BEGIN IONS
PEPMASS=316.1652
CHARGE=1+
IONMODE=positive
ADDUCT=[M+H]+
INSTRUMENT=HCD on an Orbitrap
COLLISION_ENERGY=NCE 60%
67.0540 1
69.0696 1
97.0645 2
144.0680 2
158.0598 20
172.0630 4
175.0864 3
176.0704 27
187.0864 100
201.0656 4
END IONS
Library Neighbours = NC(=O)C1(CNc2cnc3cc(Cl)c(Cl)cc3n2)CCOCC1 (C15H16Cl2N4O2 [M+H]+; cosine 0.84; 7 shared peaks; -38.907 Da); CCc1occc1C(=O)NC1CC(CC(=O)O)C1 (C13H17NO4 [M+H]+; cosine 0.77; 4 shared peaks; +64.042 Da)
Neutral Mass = 315.1583
Candidate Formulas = C17H21N3O3 (-1.2 ppm), C12H22ClN7O (+1.5 ppm), C11H22N7O2P (+2.1 ppm), C10H18FN9O2 (+3.7 ppm); 17 CHNOPSFCl formulas within 5 ppm
Formula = C17H21N3O3
Rdbe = 9
Smiles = C(Nc1ccc2ccc(OC)cc2n1)C1(C(N)=O)CCOCC1
